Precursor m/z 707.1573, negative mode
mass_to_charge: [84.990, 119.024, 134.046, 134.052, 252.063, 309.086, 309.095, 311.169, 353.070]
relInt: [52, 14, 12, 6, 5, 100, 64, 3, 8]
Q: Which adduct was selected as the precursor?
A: [2M-H]-
Q: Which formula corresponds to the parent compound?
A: C16H13F3N2O4
Q: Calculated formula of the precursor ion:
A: C32H25F6N4O8-
Q: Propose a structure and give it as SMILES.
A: CN(Cc1ccc(OC(F)(F)F)cc1)C(=O)c1ccc(C(=O)O)nc1
Q: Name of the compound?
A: 5-[methyl({[4-(trifluoromethoxy)phenyl]methyl})carbamoyl]pyridine-2-carboxylic acid
Q: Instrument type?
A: Bruker timsTOF Pro 2
Q: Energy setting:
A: 60 eV
Q: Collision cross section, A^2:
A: 249.5
